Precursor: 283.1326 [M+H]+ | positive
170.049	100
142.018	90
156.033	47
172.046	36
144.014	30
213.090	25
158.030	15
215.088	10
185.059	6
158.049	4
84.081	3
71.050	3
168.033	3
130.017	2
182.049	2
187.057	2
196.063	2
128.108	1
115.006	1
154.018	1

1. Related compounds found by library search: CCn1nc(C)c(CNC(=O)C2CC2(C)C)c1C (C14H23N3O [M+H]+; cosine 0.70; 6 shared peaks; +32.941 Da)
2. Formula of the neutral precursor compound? C13H19ClN4O
3. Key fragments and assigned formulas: 213.090 C9H14ClN4+, 185.059 C7H10ClN4+, 170.049 C7H9ClN3+, 158.049 C6H9ClN3+, 156.033 C6H7ClN3+, 142.018 C5H5ClN3+, 84.081 C5H10N+, 71.050 C4H7O+
4. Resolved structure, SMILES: CCCC(=O)N1CCCN(c2ncc(Cl)cn2)CC1
5. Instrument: Bruker timsTOF Pro 2
6. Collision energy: 40 eV
7. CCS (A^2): 158.6
